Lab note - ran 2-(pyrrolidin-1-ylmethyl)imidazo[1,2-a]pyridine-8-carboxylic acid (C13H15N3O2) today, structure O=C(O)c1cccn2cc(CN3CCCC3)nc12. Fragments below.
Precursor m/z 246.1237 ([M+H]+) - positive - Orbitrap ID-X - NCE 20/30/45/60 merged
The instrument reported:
**abundant [over 30%]** 246.1236 [C13H16N3O2+] 175.0502 [C9H7N2O2+] 131.0601 [C8H7N2+] 104.0491 84.0805 [C5H10N+]
**less abundant [5 to 30%]** 163.0501 [C8H7N2O2+] 146.0473 [C8H6N2O+] 105.0444
**low abundance [up to 5%]** 177.0659 [C9H9N2O2+] 135.0551 [C7H7N2O+] 96.0440 95.0488 55.0540 [C4H7+] 42.0337 [C2H4N+]
